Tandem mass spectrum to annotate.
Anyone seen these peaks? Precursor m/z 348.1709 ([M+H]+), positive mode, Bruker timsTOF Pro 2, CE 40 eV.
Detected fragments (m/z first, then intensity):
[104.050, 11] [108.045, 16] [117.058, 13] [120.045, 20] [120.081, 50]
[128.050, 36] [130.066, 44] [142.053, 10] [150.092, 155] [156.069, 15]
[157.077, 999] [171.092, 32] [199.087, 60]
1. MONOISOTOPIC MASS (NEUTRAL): 347.1634
2. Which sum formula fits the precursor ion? C21H22N3O2+
3. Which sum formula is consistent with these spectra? C21H21N3O2
4. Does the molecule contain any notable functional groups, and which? amide, benzene ring, pyrazole
5. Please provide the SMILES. CC1COc2ccccc2N1C(=O)CCc1cnn(-c2ccccc2)c1
